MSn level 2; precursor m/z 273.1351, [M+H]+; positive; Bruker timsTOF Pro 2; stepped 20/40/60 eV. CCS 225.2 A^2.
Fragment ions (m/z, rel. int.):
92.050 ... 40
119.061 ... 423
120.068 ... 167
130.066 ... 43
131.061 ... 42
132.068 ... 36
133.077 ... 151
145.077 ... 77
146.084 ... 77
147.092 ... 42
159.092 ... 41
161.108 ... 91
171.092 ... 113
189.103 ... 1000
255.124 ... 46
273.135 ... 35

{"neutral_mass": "272.1273", "precursor_ion": "C14H17N4O2+", "fragments": "189.103 C11H13N2O+; 171.092 C11H11N2+; 161.108 C10H13N2+; 146.084 C9H10N2+; 145.077 C9H9N2+; 133.077 C8H9N2+; 120.068 C7H8N2+; 119.061 C7H7N2+", "formula": "C14H16N4O2", "rdbe": "9", "groups": "lactam; aniline nitrogen; benzene ring", "name": "1-(2-{[(3-methyl-1,2,4-oxadiazol-5-yl)methyl]amino}phenyl)pyrrolidin-2-one", "smiles": "Cc1noc(CNc2ccccc2N2CCCC2=O)n1"}
